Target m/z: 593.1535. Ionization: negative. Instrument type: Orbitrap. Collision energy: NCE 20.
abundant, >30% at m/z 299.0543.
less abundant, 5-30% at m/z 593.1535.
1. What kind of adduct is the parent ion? [M-H]-
2. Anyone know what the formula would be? C27H30O15
3. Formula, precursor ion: C27H29O15-
4. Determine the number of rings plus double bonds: 13
5. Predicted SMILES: COc1cc(OC2OC(COC3OCC(O)(CO)C3O)C(O)C(O)C2O)c2c(-c3ccc(O)c(O)c3)cc(=O)oc2c1
6. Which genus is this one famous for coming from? Hintonia
